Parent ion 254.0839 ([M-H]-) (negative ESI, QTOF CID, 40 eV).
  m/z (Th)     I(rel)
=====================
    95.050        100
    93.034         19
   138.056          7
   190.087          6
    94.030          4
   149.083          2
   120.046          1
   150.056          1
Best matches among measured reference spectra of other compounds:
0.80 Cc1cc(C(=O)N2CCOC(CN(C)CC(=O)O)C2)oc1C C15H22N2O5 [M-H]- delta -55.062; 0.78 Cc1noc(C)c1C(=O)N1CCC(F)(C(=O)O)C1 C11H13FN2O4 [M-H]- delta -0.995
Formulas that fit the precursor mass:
C12H14FNO4 (+1.9 ppm), C9H15F2NO5 (-2.6 ppm), C13H10FN5 (-3.3 ppm), C7H18ClN5OS (-3.5 ppm), C6H15FN5O3P (+6.0 ppm); 18 CHNOPSFCl formulas within 10 ppm
Empirical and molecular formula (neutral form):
C12H14FNO4
Interpreted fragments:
190.087 C11H12NO2-; 138.056 C7H8NO2-; 95.050 C6H7O-; 94.030 C5H4NO-; 93.034 C6H5O-
Library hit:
1-(3,5-dimethylfuran-2-carbonyl)-3-fluoropyrrolidine-3-carboxylic acid
Proposed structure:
Cc1cc(C)c(C(=O)N2CCC(F)(C(=O)O)C2)o1
